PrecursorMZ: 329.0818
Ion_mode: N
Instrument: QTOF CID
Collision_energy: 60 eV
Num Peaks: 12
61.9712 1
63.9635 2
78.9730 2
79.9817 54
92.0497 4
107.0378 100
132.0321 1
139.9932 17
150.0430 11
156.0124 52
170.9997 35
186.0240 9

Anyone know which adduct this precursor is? [M-H]-. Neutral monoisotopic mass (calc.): 330.0886. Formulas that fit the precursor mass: C11H12F2N6O4 (+0.8 ppm), C13H18N2O6S (+1.6 ppm), C19H13F3O2 (+7.0 ppm); 83 CHNOPSFCl formulas within 10 ppm. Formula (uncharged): C13H18N2O6S. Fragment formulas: 170.9997 C6H5NO3S-; 156.0124 C6H6NO2S-; 139.9932 C6H4O2S-; 107.0378 C6H5NO-; 79.9817 H2NO2S-. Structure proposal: COc1ccc(S(=O)(=O)NC(C)(C)CC(=O)O)cc1C(N)=O.
